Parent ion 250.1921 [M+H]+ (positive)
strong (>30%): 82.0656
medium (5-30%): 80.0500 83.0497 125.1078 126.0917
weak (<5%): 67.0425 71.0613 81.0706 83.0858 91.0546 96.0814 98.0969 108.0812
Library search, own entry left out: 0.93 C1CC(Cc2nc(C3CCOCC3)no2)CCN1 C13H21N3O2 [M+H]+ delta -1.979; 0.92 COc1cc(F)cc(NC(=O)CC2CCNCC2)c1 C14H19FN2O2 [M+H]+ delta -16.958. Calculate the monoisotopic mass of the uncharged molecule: 249.1841. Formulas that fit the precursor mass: C11H24FN3O2 (-1.7 ppm), C14H23N3O (+2.9 ppm), C12H28NO2P (-3.8 ppm); 5 CHNOPSFCl formulas within 10 ppm. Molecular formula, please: C14H23N3O. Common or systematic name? 4-[(3-cyclohexyl-1,2,4-oxadiazol-5-yl)methyl]piperidine. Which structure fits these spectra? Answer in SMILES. C1CCC(c2noc(CC3CCNCC3)n2)CC1. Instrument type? Bruker timsTOF Pro 2. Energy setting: 40 eV. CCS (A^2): 164.5.
